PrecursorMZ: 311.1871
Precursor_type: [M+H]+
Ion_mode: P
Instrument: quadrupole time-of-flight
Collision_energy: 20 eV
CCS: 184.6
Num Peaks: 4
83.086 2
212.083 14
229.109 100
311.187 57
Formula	C18H22N4O
Smiles	CC1(C)CCC1NC(=O)c1nc(C2CC2)n(-c2ccccc2)n1
